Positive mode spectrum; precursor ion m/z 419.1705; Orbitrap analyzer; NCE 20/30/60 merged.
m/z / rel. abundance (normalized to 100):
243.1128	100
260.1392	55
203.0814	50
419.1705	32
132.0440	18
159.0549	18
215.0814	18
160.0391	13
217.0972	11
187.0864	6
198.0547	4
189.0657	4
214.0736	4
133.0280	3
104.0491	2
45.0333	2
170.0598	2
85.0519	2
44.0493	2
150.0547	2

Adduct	[M+H]+
Formula	C23H22N4O4
Fragments	260.1392 C14H18N3O2+, 243.1128 C14H15N2O2+, 203.0814 C11H11N2O2+
Smiles	c1cc(=O)n(CCNC(=O)Cc2noc3ccccc23)nc1-c1ccc(OCC)cc1
